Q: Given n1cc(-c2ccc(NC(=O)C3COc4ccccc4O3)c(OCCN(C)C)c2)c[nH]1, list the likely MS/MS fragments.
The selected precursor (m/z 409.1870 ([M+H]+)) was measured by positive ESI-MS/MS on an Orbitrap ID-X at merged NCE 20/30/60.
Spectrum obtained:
S over 30%	72.0805
M 5 to 30%	70.0649, 409.1878
W up to 5%	42.0338, 44.0494
